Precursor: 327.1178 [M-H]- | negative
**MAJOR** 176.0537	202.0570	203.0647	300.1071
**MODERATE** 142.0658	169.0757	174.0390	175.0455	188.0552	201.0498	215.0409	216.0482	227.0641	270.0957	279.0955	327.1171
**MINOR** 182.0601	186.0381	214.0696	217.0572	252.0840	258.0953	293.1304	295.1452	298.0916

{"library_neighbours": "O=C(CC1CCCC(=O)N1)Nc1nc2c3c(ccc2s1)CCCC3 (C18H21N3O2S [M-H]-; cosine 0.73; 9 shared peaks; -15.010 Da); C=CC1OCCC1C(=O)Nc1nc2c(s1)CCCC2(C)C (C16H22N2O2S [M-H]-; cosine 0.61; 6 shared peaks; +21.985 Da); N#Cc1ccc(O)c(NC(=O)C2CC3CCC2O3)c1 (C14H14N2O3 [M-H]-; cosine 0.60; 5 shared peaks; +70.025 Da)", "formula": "C18H20N2O2S", "neutral_losses": "CHN (hydrogen cyanide) to 300.1071", "smiles": "O=C(Nc1nc2c3c(ccc2s1)CCCC3)C1CC12CCOC2", "instrument": "Bruker timsTOF Pro 2", "collision_energy": "40 eV", "ccs": "184.6"}
